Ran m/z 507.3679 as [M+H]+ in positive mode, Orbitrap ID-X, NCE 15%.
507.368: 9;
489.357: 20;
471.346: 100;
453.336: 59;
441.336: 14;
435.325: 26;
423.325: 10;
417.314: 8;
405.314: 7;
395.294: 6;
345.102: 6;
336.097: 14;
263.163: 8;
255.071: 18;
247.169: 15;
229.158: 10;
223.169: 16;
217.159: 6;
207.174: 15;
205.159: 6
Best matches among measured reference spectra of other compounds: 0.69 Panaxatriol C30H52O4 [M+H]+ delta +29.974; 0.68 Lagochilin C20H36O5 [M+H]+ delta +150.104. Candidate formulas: C30H50O6 (-0.2 ppm), C26H46F4N4O (-0.3 ppm), C23H48ClFN8O (-3.4 ppm); 30 CHNOPSFCl formulas within 5 ppm. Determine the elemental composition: C30H50O6. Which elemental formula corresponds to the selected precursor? C30H51O6+. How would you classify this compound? Lipids and lipid-like molecules / Prenol lipids. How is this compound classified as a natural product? Terpenoids / Triterpenoids / Oleanane triterpenoids. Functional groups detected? alcohol. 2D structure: CC1(C)CC2C3=CCC4C5(C)CCC(O)C(C)(CO)C5CCC4(C)C3(C)CC(O)C2(CO)C(O)C1O. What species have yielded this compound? Gymnema sylvestre, Camellia sasanqua, Camellia oleifera and others.
